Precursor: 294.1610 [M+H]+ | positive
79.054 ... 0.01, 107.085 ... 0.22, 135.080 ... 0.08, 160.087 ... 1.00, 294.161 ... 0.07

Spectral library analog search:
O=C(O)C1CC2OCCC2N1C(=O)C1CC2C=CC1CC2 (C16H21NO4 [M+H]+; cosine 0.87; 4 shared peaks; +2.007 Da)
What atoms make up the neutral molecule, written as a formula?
C18H19N3O
How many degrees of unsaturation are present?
11
In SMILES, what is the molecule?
O=C(Nc1[nH]ncc1-c1ccccc1)C1CC2C=CC1CC2
Instrument:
Orbitrap ID-X
Energy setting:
NCE 15%
